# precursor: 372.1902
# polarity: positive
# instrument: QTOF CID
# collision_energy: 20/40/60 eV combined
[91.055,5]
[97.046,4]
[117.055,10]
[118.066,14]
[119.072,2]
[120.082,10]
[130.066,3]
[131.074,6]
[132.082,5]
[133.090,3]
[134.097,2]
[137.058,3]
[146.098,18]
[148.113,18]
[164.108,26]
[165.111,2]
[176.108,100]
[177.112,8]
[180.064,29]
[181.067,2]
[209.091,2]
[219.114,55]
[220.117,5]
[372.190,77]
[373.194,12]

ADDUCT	[M+H]+
NEUTRAL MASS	371.1821
PRECURSOR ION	C18H25F3N3O2+
FRAGMENTS	219.114 C12H15N2O2+; 180.064 C7H9F3NO+; 137.058 C6H8F3+
FORMULA	C18H24F3N3O2
SMILES	C(=O)(NCc1ccccc1N1CCOCC1)N1CCCC(C(F)(F)F)C1
